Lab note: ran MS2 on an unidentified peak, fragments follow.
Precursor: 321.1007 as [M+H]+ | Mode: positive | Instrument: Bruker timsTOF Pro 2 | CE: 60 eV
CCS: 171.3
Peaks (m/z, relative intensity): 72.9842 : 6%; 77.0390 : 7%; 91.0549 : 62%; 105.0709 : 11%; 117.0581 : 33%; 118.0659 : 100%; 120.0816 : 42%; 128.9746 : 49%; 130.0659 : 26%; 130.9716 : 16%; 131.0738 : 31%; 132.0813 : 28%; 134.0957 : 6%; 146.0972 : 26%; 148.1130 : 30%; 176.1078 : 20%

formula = C16H17ClN2O3
smiles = O=C(NCc1ccccc1N1CCOCC1)c1ccc(Cl)o1
